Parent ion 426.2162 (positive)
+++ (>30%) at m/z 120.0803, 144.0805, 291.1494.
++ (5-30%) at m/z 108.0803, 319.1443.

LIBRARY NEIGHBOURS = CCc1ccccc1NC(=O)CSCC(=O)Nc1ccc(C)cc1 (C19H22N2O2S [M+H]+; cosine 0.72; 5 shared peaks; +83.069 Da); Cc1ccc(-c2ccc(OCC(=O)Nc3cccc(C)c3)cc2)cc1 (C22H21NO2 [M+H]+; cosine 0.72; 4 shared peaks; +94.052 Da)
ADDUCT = [M+H]+
FORMULA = C27H27N3O2
FRAGMENTS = 319.1443 C20H19N2O2+; 291.1494 C19H19N2O+; 144.0805 C10H10N+; 120.0803 C8H10N+; 108.0803 C7H10N+
DIAGNOSTIC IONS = 120.0803 = phenylalanine immonium
NAME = pf74
SMILES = Cc1[nH]c2ccccc2c1CC(=O)NC(Cc1ccccc1)C(=O)N(C)c1ccccc1
INSTRUMENT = Orbitrap ID-X
COLLISION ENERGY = NCE 20
